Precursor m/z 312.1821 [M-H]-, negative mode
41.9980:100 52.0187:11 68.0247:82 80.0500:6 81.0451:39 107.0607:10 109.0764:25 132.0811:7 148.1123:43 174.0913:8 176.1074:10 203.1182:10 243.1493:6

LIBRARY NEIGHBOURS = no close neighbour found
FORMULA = C17H23N5O
DIAGNOSTIC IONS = 41.9980 = cyanate
SMILES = n1(CC2CN(C(=O)Nc3ccc(C(C)(C)C)cc3)C2)ccnn1
INSTRUMENT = Orbitrap ID-X
COLLISION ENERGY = NCE 60
